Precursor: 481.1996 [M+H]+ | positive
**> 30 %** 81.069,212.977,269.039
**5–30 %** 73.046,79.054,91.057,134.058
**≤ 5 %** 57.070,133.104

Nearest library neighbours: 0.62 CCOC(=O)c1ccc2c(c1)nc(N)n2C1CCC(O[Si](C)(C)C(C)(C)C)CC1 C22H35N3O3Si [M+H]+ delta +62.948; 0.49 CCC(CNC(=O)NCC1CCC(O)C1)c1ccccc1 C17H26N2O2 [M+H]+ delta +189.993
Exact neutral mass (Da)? 480.1920
Candidate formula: C22H37BrN4OSi
In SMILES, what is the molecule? CCCCNc1ncc2c(Br)cn(C3CCC(O[Si](C)(C)C(C)(C)C)CC3)c2n1
Instrument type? Orbitrap ID-X
Collision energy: NCE 60
